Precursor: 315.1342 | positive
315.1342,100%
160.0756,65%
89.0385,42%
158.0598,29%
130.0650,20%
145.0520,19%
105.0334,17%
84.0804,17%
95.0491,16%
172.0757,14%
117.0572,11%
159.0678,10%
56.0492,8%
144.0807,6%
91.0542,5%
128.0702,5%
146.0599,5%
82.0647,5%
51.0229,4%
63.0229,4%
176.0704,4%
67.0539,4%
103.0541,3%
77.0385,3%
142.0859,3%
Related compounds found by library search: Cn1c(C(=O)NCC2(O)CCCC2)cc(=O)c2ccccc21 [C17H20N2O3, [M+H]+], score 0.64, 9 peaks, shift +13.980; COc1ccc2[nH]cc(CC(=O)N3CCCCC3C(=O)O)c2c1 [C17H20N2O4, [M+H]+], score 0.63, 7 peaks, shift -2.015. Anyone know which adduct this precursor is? [M+H]+. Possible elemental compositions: C17H18N2O4 (+0.8 ppm), C13H25F2O2PS (-3.7 ppm), C20H17F3 (-4.2 ppm); 23 CHNOPSFCl formulas within 5 ppm. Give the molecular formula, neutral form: C17H18N2O4. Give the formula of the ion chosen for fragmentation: C17H19N2O4+. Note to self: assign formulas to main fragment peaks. 160.0756 C10H10NO+, 158.0598 C10H8NO+, 145.0520 C9H7NO+, 130.0650 C9H8N+, 84.0804 C5H10N+. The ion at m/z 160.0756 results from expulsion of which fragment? C7H9NO3. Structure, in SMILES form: Cn1c(C(=O)N2CCCC(C(=O)O)C2)cc(=O)c2ccccc21. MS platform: Orbitrap ID-X, MSn scans merged into one pseudo-MS2. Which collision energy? stepped or merged NCE 20/40/60.
